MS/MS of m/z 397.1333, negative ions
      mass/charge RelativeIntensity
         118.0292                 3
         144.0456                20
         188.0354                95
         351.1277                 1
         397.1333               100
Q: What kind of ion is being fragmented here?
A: [M-H]-
Q: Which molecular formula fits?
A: C22H23ClN2O3
Q: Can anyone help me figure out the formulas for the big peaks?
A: 188.0354 C10H6NO3-, 144.0456 C9H6NO-, 118.0292 C7H4NO-
Q: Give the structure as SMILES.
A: CC1(c2cccc(Cl)c2)CCN(C(=O)CC2Oc3ccccc3NC2=O)CC1
Q: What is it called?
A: 2-{2-[4-(3-chlorophenyl)-4-methylpiperidin-1-yl]-2-oxoethyl}-3,4-dihydro-2H-1,4-benzoxazin-3-one
Q: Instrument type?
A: Bruker timsTOF Pro 2
Q: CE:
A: 20 eV
Q: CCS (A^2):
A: 194.7
